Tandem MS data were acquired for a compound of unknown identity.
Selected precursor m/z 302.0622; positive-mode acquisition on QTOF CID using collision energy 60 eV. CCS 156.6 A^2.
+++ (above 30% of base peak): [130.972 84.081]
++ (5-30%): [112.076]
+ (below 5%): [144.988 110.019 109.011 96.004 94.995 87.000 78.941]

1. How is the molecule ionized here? [M+H]+
2. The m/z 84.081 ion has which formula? C5H10N+
3. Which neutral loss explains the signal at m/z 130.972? C8H13NO3
4. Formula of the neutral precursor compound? C13H16ClNO3S
5. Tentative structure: O=C(O)C1CCCN(C(=O)CCc2cc(Cl)cs2)C1
